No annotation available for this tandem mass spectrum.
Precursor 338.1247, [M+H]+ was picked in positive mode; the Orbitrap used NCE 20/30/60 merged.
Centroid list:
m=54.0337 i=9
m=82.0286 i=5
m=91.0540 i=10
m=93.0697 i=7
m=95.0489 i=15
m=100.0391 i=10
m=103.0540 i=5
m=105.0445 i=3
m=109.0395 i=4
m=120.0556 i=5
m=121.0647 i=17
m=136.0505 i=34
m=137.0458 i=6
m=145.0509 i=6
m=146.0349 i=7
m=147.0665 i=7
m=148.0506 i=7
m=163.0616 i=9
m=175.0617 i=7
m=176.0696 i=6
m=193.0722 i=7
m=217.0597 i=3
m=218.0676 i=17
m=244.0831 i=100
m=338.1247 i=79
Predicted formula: C17H15N5O3
Proposed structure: O=c1c2cnn(CCOc3ccccc3)c2ncn1Cc1ccon1
